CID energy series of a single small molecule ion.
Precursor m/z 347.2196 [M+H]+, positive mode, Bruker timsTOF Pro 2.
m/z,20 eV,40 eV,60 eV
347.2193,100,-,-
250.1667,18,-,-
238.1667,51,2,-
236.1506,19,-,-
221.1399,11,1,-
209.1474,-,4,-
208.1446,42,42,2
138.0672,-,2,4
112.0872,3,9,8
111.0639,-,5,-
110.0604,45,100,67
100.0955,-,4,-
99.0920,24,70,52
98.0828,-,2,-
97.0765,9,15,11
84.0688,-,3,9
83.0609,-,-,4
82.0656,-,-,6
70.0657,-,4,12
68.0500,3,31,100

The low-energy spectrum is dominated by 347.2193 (C17H27N6O2+), the high-energy spectrum by 68.0500 (C4H6N+).
formula: C17H26N6O2
smiles: Cc1cc(NC(=O)CN2CCN(Cc3c(C)noc3C)CC2)n(C)n1
